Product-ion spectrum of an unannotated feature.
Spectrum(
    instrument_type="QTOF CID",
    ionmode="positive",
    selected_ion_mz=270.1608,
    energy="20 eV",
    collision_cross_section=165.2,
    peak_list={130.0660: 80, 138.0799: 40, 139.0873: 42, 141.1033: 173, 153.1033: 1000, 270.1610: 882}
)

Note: [M+H]+ assumed; M = 270.1608 - 1.0073 = 269.1535 Da.
Even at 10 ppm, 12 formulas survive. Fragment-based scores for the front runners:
C13H20FN3O2 -1.6 ppm, 94%
C16H19N3O +2.6 ppm, 100%
C13H23N3OS -9.9 ppm, 94%
Formula C16H19N3O matches the most product ion signal (+2.6 ppm, 9 rings plus double bonds).
Going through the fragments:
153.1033 C8H13N2O+, loss of C8H7N
141.1033 C7H13N2O+, loss of C9H7N
139.0873 C7H11N2O+, loss of C9H9N
138.0799 C7H10N2O+, loss of C9H10N
130.0660 C9H8N+, loss of C7H12N2O
Give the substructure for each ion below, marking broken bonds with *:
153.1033 *Cc1c(CC)nn(C)c1OC
141.1033 *c1c(CC)nn(C)c1OC
139.0873 *c1c(CC)nn(C)c1OC
138.0799 *c1c(CC)nn(C)c1OC
Answer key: N-[(3-ethyl-5-methoxy-1-methyl-1H-pyrazol-4-yl)methyl]-3-ethynylaniline (C16H19N3O); SMILES C#Cc1cccc(NCc2c(CC)nn(C)c2OC)c1
